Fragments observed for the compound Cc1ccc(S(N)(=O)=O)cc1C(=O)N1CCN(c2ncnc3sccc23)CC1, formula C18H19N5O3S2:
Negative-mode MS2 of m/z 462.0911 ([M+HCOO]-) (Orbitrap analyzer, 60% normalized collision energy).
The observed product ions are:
m/z (Th):
79.981 135.002 149.017 150.012 170.027 175.087 176.028 196.043 208.007 223.017 224.025 239.049
Relative:
66 6 36 26 61 10 100 8 40 9 65 69
